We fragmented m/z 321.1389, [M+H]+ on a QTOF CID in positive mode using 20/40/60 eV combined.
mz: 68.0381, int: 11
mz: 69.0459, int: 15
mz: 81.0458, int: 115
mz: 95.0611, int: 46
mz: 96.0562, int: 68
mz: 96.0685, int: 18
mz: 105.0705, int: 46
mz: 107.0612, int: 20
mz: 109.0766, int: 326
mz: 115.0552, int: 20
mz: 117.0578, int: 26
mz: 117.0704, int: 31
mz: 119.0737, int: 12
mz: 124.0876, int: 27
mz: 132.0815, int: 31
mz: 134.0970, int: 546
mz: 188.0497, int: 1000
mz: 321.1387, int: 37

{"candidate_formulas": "C16H26Cl2O2 (+2.0 ppm), C15H20N4O2S (+2.9 ppm), C7H16F4N8O2 (-5.0 ppm), C11H24Cl2F2N4 (-9.3 ppm); 49 CHNOPSFCl formulas within 10 ppm", "formula": "C15H20N4O2S", "precursor_ion": "C15H21N4O2S+", "smiles": "O=S(=O)(NCCCn1cccn1)N1CCc2ccccc2C1", "name": "N-[3-(1H-pyrazol-1-yl)propyl]-1,2,3,4-tetrahydroisoquinoline-2-sulfonamide"}
